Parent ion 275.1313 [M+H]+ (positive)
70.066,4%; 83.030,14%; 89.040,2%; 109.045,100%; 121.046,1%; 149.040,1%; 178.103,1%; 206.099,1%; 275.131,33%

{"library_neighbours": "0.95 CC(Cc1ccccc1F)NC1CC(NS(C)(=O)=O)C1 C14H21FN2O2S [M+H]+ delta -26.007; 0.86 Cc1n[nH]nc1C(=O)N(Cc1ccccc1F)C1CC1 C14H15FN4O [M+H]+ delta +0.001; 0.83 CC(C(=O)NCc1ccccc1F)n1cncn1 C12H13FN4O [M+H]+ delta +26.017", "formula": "C14H15FN4O", "smiles": "O=C(Cn1ccnn1)N(Cc1ccc(F)cc1)C1CC1", "instrument": "Bruker timsTOF Pro 2", "collision_energy": "stepped 20/40/60 eV"}
